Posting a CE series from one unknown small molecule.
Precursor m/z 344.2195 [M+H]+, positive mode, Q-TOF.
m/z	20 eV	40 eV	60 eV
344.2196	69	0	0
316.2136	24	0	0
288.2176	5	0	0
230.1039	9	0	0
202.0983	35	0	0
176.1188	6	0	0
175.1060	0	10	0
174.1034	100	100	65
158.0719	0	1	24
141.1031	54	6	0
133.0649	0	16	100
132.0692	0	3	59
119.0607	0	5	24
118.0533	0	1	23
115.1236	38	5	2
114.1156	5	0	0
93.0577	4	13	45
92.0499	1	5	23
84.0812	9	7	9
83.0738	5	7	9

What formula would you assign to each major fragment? 141.1031 C7H13N2O+, 133.0649 C9H9O+, 115.1236 C6H15N2+, 93.0577 C6H7N+, 92.0499 C6H6N+
Formula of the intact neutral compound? C17H25N7O
Annotation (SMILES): CCC(Nc1nnnn1-c1ccccc1)C(=O)N1CCC(CNC)C1
